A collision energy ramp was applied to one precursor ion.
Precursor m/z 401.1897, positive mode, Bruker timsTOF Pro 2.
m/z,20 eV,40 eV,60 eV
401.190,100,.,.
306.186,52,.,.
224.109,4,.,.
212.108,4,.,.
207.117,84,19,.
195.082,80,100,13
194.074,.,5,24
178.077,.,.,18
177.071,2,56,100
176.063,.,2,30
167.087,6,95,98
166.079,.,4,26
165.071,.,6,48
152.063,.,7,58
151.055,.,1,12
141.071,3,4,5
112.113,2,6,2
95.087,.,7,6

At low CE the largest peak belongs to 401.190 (C22H29N2O3S+); by high CE, 177.071 (C14H9+) is largest.
- Adduct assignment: [M+H]+
- Assign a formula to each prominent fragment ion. 306.186 C21H24NO+; 195.082 C14H11O+; 194.074 C14H10O+; 177.071 C14H9+; 176.063 C14H8+; 167.087 C13H11+; 166.079 C13H10+; 165.071 C13H9+
- Formula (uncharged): C22H28N2O3S
- Structure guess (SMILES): CS(=O)(=O)NC1CCCCC1CNC(=O)C1CC1c1ccc2ccccc2c1
